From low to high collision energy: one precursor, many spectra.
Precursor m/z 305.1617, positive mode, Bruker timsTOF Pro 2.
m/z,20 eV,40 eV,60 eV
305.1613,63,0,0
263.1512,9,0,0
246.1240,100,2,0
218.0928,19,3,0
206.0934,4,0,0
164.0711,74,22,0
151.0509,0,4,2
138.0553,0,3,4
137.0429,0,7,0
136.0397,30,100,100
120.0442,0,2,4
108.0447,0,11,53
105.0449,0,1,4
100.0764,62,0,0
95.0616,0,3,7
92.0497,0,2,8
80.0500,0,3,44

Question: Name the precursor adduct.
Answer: [M+H]+
Question: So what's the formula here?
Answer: C15H20N4O3
Question: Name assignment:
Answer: N-{2-[5-(2-ethoxy-6-methylpyridin-3-yl)-1,2,4-oxadiazol-3-yl]propan-2-yl}acetamide
Question: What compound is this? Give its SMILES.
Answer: CCOc1nc(C)ccc1-c1nc(C(C)(C)NC(C)=O)no1
